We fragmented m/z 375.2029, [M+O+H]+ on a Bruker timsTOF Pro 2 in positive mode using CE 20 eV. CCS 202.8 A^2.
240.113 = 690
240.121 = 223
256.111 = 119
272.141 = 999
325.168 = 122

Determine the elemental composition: C19H26N4O3
Fragment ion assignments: 325.168 C18H21N4O2+; 272.141 C15H18N3O2+; 240.113 C14H14N3O+
Interpret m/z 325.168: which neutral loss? CH6O2
Report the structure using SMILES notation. COC(C)(C(=O)Nc1cnn(CCN2CCOCC2)c1)c1ccccc1
